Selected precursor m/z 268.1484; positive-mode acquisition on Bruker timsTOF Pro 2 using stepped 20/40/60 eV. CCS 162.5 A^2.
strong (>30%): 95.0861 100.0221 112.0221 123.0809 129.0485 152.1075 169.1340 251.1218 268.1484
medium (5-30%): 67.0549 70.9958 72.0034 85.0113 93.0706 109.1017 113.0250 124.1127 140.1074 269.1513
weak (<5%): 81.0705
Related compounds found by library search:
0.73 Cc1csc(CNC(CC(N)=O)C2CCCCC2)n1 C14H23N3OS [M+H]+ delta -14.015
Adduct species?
[M+H]+
How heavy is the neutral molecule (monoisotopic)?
267.1405
Formula:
C13H21N3OS
Fragment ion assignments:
251.1218 C13H19N2OS+; 169.1340 C9H17N2O+; 152.1075 C9H14NO+; 129.0485 C5H9N2S+; 123.0809 C8H11O+; 112.0221 C5H6NS+; 100.0221 C4H6NS+; 95.0861 C7H11+
Structure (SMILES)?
c1(CNC2CCCCCC2C(N)=O)nc(C)cs1
